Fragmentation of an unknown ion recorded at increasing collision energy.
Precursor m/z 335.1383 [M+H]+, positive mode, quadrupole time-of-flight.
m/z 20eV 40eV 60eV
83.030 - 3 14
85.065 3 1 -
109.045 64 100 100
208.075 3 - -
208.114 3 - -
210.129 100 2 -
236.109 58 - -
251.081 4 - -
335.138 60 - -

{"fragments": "236.109 C13H15FNO2+, 109.045 C7H6F+", "formula": "C15H18F4N2O2", "smiles": "O=C(NCC(F)(F)F)N(Cc1cccc(F)c1)CC1CCCO1"}
